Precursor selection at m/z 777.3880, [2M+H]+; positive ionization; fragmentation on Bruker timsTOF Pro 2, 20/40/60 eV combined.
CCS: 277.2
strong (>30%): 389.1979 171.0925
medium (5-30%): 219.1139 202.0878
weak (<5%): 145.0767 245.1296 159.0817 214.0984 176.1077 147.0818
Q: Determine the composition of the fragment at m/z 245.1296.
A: C14H17N2O2+
Q: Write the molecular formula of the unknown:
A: C23H24N4O2
Q: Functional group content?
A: phenol, urea, benzene ring, pyrazole
Q: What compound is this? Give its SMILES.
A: CC(NC(=O)N1CC=C(c2ccc(O)cc2)CC1)c1ccc(-n2cccn2)cc1
